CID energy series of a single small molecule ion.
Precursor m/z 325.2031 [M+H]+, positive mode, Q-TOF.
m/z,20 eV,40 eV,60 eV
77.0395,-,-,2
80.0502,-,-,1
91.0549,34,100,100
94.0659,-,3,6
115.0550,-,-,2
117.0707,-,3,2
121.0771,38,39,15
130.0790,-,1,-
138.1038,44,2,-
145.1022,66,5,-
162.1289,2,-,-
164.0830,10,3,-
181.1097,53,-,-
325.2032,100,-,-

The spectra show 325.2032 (C19H25N4O+) as the strongest signal at low energy, with 91.0549 (C7H7+) taking its place at high energy.
Peak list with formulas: 181.1097 C8H13N4O+; 145.1022 C11H13+; 138.1038 C7H12N3+; 121.0771 C7H9N2+; 91.0549 C7H7+
What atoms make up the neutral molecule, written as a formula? C19H24N4O
Structure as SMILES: C1Cc2[nH]ncc2CC1NC(=O)NC(c1ccccc1)C1CCC1
